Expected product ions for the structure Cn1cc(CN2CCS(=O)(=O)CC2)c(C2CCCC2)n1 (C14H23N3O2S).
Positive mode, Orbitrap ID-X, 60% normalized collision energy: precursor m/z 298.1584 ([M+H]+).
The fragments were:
strong (>30%): 109.076 [C6H9N2+] 67.054 [C5H7+] 97.076 [C5H9N2+]
medium (5-30%): 163.123 [C10H15N2+] 148.043 [C5H10NO2S+] 83.060 [C4H7N2+] 56.049 [C3H6N+] 65.038 [C5H5+] 68.049 [C4H6N+]
weak (<5%): 82.065 [C5H8N+] 95.060 [C5H7N2+] 42.034 [C2H4N+] 151.123 [C9H15N2+] 41.039 [C3H5+] 69.070 [C5H9+] 94.065 147.092 [C9H11N2+] 61.011 [C2H5S+] 161.107 [C10H13N2+]
